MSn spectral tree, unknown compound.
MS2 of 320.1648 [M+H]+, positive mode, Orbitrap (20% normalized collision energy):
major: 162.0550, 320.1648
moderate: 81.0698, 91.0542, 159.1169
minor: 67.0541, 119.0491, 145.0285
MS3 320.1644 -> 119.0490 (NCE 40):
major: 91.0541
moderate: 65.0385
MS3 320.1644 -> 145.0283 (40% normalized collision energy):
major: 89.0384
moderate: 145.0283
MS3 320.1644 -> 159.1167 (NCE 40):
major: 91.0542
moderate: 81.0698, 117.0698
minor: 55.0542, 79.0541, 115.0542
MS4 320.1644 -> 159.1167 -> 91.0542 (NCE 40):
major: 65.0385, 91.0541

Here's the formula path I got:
C21H22NO2+ -(C13H15NO)-> C8H7O+
C21H22NO2+ -(C12H17N)-> C9H5O2+
C21H22NO2+ -(C9H7NO2)-> C12H15+ -(C5H8)-> C7H7+
Which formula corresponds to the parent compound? C21H21NO2. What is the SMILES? O=C(NCC1(c2ccccc2)CCCC1)c1cc2ccccc2o1.
